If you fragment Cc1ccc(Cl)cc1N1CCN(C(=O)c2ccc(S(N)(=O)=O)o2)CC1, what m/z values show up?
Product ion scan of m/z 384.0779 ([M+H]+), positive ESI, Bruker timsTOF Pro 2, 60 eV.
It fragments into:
243.0442: 61; 173.9863: 1000; 168.0587: 185; 152.0277: 71; 133.0890: 118; 132.0815: 139; 131.0737: 42; 130.0660: 48; 118.0657: 166; 117.0580: 83; 111.0085: 658; 110.0248: 174
CCS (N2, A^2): 190.9
